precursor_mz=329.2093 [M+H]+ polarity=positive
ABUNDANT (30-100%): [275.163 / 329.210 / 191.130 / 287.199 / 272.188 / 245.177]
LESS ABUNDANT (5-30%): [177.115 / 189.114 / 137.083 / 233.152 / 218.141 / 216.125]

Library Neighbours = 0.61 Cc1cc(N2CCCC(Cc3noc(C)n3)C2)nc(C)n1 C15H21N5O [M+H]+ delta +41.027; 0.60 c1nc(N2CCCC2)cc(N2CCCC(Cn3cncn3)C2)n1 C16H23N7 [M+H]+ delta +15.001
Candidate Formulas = C17H24N6O (+2.6 ppm), C9H28N8O3S (+4.6 ppm), C12H30FN4O3P (-5.9 ppm), C11H29ClN6O3 (+9.3 ppm); 25 CHNOPSFCl formulas within 10 ppm
Formula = C17H24N6O
Fragments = 287.199 C15H23N6+, 275.163 C13H19N6O+, 245.177 C14H21N4+, 191.130 C10H15N4+, 177.115 C9H13N4+
Rdbe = 9
Smiles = Cc1nc(CC2CCCN(c3cc(NCC4CC4)ncn3)C2)no1
Instrument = Bruker timsTOF Pro 2
Collision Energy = 40 eV
Ccs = 180.9
